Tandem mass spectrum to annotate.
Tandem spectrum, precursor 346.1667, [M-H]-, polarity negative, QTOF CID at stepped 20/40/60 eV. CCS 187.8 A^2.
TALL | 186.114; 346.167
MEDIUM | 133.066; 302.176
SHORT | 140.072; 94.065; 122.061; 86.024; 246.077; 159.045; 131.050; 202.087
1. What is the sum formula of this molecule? C19H25NO5
2. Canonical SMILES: C1COc2ccccc2C1C(=O)NC1(C(=O)O)CC(OCC)C1(C)C
